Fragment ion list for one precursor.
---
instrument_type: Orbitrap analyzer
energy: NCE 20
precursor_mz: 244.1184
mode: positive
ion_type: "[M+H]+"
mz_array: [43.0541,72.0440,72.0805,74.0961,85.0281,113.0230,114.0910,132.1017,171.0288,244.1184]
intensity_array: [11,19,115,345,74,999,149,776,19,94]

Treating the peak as [M+H]+ leaves a neutral of 244.1184 - 1.0073 = 243.1111 Da.
Filtering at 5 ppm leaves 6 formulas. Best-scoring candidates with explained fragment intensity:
C11H17NO5 +1.9 ppm, 100%
C9H19F2NO2S +2.7 ppm, 97%
C8H18FNO6 -2.8 ppm, 50%
C12H13N5O -3.6 ppm, 25%
C11H17NO5 was retained as the molecular formula: +1.9 ppm, RDBE 4, best fragment agreement.
Explaining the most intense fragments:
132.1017 C6H14NO2+, loss of C5H4O3
114.0910 C6H12NO+, loss of C5H6O4
113.0230 C5H5O3+, loss of C6H13NO2
74.0961 C4H12N+, loss of C7H6O5
72.0805 C4H10N+, loss of C7H8O5
Matched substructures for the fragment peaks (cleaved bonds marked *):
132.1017 *OCC(=O)N(CC)CC
114.0910 *CC(=O)N(CC)CC
113.0230 *C(=O)C=CC(=O)OC
74.0961 *N(CC)CC
The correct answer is Tepilamide, C11H17NO5, SMILES C(=O)(COC(=O)C=CC(=O)OC)N(CC)CC.
